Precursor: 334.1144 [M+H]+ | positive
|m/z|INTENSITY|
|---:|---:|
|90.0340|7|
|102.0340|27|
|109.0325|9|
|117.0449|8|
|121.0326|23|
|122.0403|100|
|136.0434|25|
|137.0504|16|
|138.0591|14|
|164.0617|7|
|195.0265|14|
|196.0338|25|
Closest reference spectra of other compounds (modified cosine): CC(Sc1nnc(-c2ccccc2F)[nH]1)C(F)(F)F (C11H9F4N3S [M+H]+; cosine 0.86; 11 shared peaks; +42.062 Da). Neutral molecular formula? C15H16FN5OS. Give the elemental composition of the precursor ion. C15H17FN5OS+. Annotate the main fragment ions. 196.0338 C8H7FN3S+, 164.0617 C8H7FN3+. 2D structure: CC(C)Cc1nc(CSc2nnc(-c3ccccc3F)[nH]2)no1. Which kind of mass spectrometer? Bruker timsTOF Pro 2. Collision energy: 60 eV. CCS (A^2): 176.7.
